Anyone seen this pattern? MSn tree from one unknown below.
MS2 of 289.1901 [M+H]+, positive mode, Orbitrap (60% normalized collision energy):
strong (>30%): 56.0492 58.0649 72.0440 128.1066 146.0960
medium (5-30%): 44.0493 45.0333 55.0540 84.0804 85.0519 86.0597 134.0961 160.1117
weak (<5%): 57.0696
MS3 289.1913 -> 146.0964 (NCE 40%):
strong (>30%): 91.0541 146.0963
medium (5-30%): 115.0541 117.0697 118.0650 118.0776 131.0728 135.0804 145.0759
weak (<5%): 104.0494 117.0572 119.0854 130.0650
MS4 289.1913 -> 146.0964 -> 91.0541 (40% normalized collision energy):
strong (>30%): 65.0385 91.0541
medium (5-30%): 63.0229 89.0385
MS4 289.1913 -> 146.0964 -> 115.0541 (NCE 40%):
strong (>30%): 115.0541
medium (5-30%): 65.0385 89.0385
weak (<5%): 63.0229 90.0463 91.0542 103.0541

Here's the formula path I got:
C17H25N2O2+ -(C7H13NO2)-> C10H12N+ -(C3H5N)-> C7H7+
C17H25N2O2+ -(C7H13NO2)-> C10H12N+ -(CH5N)-> C9H7+
Chemical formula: C17H24N2O2
Which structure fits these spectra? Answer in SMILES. CC1(C)COCCN1CC(=O)Nc1ccc2c(c1)CCC2
